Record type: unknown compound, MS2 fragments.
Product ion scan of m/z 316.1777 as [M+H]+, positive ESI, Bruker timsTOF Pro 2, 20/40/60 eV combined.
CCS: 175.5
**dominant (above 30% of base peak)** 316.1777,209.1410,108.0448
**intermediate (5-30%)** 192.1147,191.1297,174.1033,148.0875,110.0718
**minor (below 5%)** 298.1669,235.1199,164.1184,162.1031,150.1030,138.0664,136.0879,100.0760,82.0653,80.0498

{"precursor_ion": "C16H22N5O2+", "formula": "C16H21N5O2", "rdbe": "9", "smiles": "Cc1c[nH]cc1C(=O)NCC1CCC(c2nc(C3CC3)n[nH]2)O1"}
